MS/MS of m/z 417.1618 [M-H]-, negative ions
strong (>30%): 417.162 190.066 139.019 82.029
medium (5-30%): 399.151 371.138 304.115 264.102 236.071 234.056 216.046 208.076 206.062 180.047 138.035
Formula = C25H23FN2O3
Fragments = 399.151 C25H20FN2O2-, 264.102 C17H14NO2-, 208.076 C14H10NO-, 190.066 C14H8N-, 82.029 C4H4NO-
Neutral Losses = H2O (water) to 399.151
Groups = amide, alcohol, benzene ring, pyrrolidine, aryl fluoride
Smiles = c1(C(=O)N2CC(O)CC2C(=O)NCc2ccc(-c3ccccc3)cc2)ccc(F)cc1
Instrument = Orbitrap ID-X
Collision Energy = 20% (normalized)
